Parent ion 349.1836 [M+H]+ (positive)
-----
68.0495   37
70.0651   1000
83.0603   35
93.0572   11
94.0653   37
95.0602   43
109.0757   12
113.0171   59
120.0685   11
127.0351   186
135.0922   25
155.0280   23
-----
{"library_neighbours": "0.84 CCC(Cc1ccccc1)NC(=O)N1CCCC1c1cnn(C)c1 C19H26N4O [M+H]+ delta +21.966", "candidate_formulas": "C18H22F2N4O (+0.4 ppm), C14H29N4O2PS (+4.1 ppm), C11H19F3N10 (+4.9 ppm), C18H25FN4S (-6.0 ppm), C16H24N6OS (+8.9 ppm); 45 CHNOPSFCl formulas within 10 ppm", "formula": "C18H22F2N4O", "precursor_ion": "C18H23F2N4O+", "smiles": "c1(F)ccc(C(C)CNC(=O)N2CCCC2c2cnn(C)c2)c(F)c1", "name": "N-[2-(2,4-difluorophenyl)propyl]-2-(1-methyl-1H-pyrazol-4-yl)pyrrolidine-1-carboxamide", "instrument": "Bruker timsTOF Pro 2", "collision_energy": "60 eV", "ccs": "176.8"}
